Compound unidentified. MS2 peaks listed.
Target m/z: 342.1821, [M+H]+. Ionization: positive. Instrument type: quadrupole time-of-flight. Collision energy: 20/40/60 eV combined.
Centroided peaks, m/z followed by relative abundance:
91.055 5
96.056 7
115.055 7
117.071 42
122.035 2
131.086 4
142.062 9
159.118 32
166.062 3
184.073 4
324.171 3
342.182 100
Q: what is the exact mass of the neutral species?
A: 341.1739
Q: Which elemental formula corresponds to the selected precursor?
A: C19H24N3O3+
Q: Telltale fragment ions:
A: 91.055 = benzyl/tropylium
Q: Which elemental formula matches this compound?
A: C19H23N3O3
Q: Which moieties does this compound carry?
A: carboxylic acid, amide, benzene ring, pyrazole
Q: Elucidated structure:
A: CC1(C)CCC(CC(=O)Nc2ccn(CC(=O)O)n2)c2ccccc21
